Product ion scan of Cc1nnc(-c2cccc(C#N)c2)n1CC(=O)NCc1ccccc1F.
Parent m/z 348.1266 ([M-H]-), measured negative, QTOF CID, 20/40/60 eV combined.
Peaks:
|| m/z || int (%) || Annotation ||
|| 197.0832 || 100 || C11H9N4- ||
|| 182.0612 || 50 ||  ||
|| 102.0353 || 43 || C7H4N- ||
|| 129.0459 || 35 ||  ||
|| 183.0636 || 31 ||  ||
|| 127.0301 || 28 ||  ||
|| 150.0361 || 22 || C8H5FNO- ||
|| 183.0700 || 20 ||  ||
